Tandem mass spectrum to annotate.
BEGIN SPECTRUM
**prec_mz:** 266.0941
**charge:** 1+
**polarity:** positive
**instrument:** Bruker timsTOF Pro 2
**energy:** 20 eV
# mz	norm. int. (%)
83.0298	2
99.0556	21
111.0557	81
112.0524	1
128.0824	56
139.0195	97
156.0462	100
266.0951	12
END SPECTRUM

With [M+H]+ as the ion type, we get M = 266.0941 - 1.0073 = 265.0868.
At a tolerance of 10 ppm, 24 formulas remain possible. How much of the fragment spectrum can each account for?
C12H12FN3O3 +2.1 ppm, 100%
C8H11N9S +3.8 ppm, 99%
C7H13ClFN7O +5.3 ppm, 100%
C15H11N3O2 +6.4 ppm, 99%
C10H12ClN7 +9.6 ppm, 99%
Tied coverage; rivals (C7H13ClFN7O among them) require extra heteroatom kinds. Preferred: C12H12FN3O3, +2.1 ppm, RDBE 8.
Main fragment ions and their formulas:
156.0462 C7H7FNO2+, loss of C5H6N2O
139.0195 C7H4FO2+, loss of C5H9N3O
128.0824 C5H10N3O+, loss of C7H3FO2
111.0557 C5H7N2O+, loss of C7H6FNO2
99.0556 C4H7N2O+, loss of C8H6FNO2
Each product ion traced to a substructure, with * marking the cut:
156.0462 *NC(=O)c1cc(F)ccc1O
139.0195 *C(=O)c1cc(F)ccc1O
128.0824 *NCCc1nc(C)no1
111.0557 *CCc1nc(C)no1
The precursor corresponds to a C12H12FN3O3 species with structure Cc1noc(CCNC(=O)c2cc(F)ccc2O)n1.
